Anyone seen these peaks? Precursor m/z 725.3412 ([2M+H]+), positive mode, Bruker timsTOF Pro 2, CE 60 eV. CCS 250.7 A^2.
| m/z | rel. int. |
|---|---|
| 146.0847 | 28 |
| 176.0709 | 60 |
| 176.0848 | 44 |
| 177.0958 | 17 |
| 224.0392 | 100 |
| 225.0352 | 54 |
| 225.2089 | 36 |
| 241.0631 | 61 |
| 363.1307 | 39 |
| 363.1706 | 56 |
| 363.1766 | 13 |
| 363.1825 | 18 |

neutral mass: 362.1664
formula: C19H26N2O3S
fragments: 241.0631 C10H13N2O3S+, 224.0392 C10H10NO3S+
smiles: O=C1CCCN1c1ccc(S(=O)(=O)N2CCCC3CCCCC32)cc1
